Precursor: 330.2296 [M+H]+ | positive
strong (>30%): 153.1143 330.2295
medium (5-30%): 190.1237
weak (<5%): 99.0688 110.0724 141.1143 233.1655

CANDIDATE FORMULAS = C15H28FN5O2 (-1.2 ppm), C18H27N5O (+2.3 ppm), C18H35NS2 (+3.7 ppm); 10 CHNOPSFCl formulas within 10 ppm
FORMULA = C18H27N5O
PRECURSOR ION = C18H28N5O+
FRAGMENTS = 190.1237 C12H16NO+, 153.1143 C7H13N4+
SMILES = c1(CN(C)CC2OCCN(C)C2c2ccccc2)n[nH]c(CC)n1
INSTRUMENT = Bruker timsTOF Pro 2
COLLISION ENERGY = 20 eV
CCS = 183.2
